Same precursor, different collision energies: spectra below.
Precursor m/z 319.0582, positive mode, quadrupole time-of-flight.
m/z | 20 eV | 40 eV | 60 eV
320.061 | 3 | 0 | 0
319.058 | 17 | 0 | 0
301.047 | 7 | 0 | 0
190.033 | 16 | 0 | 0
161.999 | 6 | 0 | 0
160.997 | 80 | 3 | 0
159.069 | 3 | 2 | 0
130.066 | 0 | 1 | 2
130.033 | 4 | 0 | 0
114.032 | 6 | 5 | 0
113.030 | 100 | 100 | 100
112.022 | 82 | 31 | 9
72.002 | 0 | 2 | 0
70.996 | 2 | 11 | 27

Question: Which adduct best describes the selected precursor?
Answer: [M+H]+
Question: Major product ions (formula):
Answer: 190.033 C10H8NOS+; 160.997 C5H7NOS2+; 113.030 C5H7NS+; 112.022 C5H6NS+
Question: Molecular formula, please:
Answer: C15H14N2O2S2
Question: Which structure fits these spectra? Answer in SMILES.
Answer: Cc1nc(CS(=O)Cc2cc(-c3ccccc3)no2)cs1
